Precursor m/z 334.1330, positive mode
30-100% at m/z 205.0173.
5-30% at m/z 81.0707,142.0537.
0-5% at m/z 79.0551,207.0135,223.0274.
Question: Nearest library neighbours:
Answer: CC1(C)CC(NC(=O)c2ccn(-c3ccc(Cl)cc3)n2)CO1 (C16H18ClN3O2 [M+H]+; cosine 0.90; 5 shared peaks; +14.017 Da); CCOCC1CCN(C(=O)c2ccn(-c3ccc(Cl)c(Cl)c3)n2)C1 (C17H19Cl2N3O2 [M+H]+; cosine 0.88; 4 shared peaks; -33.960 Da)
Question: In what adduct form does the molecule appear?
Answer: [M+H]+
Question: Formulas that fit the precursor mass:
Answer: C12H23ClF3N3S (+1.2 ppm), C16H25Cl2NO2 (-1.5 ppm), C17H20ClN3O2 (+4.0 ppm); 56 CHNOPSFCl formulas within 10 ppm
Question: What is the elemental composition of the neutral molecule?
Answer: C17H20ClN3O2
Question: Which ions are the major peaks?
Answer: 205.0173 C10H6ClN2O+, 81.0707 C6H9+, 79.0551 C6H7+
Question: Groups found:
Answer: amide; methoxy; benzene ring; pyrazole; aryl chloride
Question: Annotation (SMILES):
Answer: COC1CCC(NC(=O)c2ccn(-c3ccc(Cl)cc3)n2)CC1
Question: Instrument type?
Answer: Bruker timsTOF Pro 2
Question: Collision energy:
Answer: 40 eV
